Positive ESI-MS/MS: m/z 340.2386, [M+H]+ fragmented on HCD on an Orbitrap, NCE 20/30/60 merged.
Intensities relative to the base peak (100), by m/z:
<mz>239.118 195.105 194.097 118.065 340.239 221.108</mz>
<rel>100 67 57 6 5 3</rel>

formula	C21H29N3O
smiles	c1ccnc(C(CCN(C(C)C)C(C)C)(C(N)=O)c2ccccc2)c1
name	disopyramide
